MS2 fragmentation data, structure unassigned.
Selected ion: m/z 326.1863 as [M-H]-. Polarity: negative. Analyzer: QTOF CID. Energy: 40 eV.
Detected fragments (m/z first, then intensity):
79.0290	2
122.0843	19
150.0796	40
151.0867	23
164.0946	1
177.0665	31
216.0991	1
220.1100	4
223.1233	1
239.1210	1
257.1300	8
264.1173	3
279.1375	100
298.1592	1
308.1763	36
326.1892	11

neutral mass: 327.1947
precursor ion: C19H24N3O2-
fragments: 308.1763 C19H22N3O-; 177.0665 C9H9N2O2-; 150.0796 C8H10N2O-
neutral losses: H2O (water) to 308.1763
formula: C19H25N3O2
rdbe: 9
groups: amide, benzene ring, pyrimidine
smiles: CCN(Cc1cccc(C)c1)C(=O)c1c(C)nc(C(C)C)[nH]c1=O
